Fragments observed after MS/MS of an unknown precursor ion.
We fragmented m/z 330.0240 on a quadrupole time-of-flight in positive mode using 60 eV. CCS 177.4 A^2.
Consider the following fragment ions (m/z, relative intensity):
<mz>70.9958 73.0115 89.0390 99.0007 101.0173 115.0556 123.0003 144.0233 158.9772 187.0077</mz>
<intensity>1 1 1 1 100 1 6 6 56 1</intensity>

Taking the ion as [M+H]+, the neutral mass is 330.0240 - 1.0073 = 329.0167 Da.
88 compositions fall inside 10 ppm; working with C13H13Cl2N3OS (+3.3 ppm; RDBE 8).
Can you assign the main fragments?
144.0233 C4H6N3OS+, loss of C9H8Cl2
101.0173 C3H5N2S+, loss of C10H9Cl2NO
Formula C13H13Cl2N3OS - structure Cc1nnsc1C(=O)NC(C)(C)c1ccc(Cl)c(Cl)c1.
